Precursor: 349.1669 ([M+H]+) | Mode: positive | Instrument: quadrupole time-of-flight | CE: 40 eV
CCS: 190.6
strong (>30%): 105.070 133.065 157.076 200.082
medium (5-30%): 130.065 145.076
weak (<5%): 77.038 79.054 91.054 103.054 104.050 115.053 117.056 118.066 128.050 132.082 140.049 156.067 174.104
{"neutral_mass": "348.1586", "formula": "C20H20N4O2", "smiles": "O=C(NCc1cnn(-c2ccccc2)c1)NC1CCOc2ccccc21"}
